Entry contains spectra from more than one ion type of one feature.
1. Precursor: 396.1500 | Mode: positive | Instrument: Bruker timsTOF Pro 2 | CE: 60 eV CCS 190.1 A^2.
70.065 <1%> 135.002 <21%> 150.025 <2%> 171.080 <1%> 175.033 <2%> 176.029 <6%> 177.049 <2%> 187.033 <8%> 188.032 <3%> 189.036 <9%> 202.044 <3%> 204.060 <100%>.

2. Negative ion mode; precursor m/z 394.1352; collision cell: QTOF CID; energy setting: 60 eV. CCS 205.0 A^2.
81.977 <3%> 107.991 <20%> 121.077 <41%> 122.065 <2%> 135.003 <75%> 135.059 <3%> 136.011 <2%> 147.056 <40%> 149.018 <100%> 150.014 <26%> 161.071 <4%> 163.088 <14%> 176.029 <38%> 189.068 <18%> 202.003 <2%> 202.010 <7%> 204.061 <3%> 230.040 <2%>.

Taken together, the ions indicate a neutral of 395.1427 from 396.1500 as [M+H]+, 395.1425 from 394.1352 as [M-H]-.
{"formula": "C20H21N5O2S", "fragments": "from the [M+H]+ precursor, 204.060 C10H10N3S+; 187.033 C10H7N2S+; 176.029 C8H6N3S+; 135.002 C6H3N2S+", "smiles": "CC(=O)Nc1ccc(C)c(NC(=O)C2CCCN2c2ncnc3sccc23)c1"}
